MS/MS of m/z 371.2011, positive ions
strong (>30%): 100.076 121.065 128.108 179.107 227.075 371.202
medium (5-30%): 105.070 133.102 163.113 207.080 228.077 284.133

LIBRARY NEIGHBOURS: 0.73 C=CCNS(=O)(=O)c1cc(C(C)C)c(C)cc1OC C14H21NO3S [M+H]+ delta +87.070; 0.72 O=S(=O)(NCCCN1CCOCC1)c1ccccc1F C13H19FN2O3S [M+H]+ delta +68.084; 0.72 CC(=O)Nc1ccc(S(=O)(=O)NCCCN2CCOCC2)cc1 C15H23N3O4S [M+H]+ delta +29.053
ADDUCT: [M+H]+
CANDIDATE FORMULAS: C19H26N6S (-0.4 ppm), C18H36ClFS2 (+2.0 ppm), C18H30N2O4S (+3.2 ppm), C15H32ClFN4OS (-8.4 ppm); 59 CHNOPSFCl formulas within 10 ppm
FORMULA: C18H30N2O4S
FRAGMENTS: 227.075 C11H15O3S+, 128.108 C7H14NO+, 121.065 C8H9O+, 105.070 C8H9+, 100.076 C5H10NO+
DIAGNOSTIC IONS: 100.076 = methylene-morpholinium
SMILES: COc1cc(C)c(C(C)C)cc1S(=O)(=O)NCCCN1CCOCC1
INSTRUMENT: Bruker timsTOF Pro 2
COLLISION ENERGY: 40 eV
CCS: 189.2
